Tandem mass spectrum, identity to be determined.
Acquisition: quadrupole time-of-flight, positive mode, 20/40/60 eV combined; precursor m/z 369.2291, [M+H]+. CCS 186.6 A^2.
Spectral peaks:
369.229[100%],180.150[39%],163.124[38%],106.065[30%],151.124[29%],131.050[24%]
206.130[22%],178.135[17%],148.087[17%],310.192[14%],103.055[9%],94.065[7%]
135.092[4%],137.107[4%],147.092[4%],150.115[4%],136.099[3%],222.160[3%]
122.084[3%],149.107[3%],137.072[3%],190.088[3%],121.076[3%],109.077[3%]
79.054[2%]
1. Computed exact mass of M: 368.2212
2. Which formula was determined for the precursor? C21H29N4O2+
3. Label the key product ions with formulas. 180.150 C10H18N3+, 163.124 C10H15N2+, 106.065 C7H8N+
4. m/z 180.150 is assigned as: C10H18N3+
5. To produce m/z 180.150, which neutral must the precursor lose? C11H11NO2
6. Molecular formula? C21H28N4O2
7. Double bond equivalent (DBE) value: 10
8. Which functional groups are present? amide; benzene ring; imidazole
9. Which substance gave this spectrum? N-{3-[1-methyl-2-(propan-2-yl)-1H,4H,5H,6H,7H-imidazo[4,5-c]pyridin-5-yl]-3-oxo-1-phenylpropyl}acetamide
10. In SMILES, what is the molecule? CC(=O)NC(CC(=O)N1CCc2c(nc(C(C)C)n2C)C1)c1ccccc1
